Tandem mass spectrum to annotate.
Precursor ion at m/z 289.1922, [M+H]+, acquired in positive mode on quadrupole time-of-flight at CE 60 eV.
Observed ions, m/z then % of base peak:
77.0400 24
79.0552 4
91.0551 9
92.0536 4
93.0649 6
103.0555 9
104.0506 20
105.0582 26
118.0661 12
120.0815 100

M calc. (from [M+H]+): 289.1922 - 1.0073 = 288.1849 Da
Got 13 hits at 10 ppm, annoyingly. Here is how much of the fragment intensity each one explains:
C10H24N8S +1.6 ppm, 78%
C17H24N2O2 +4.0 ppm, 95%
C12H22F2N6 -8.6 ppm, 76%
C10H21FN8O +9.3 ppm, 79%
Selected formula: C17H24N2O2 (error +4.0 ppm, RDBE 7).
Breaking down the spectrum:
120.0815 C8H10N+, loss of C9H15NO2
118.0661 C8H8N+, loss of C9H17NO2
105.0582 C7H7N+, loss of C10H18NO2
104.0506 C7H6N+, loss of C10H19NO2
103.0555 C8H7+, loss of C9H18N2O2
91.0551 C7H7+, loss of C10H18N2O2
77.0400 C6H5+, loss of C11H20N2O2; phenyl
Each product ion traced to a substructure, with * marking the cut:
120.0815 *CN(C)c1ccccc1
118.0661 *CN(C)c1ccccc1
105.0582 *N(C)c1ccccc1
104.0506 *N(C)c1ccccc1
With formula C17H24N2O2, the structure that explains the spectrum is C=CCOC1CCN(C(=O)CN(C)c2ccccc2)CC1.
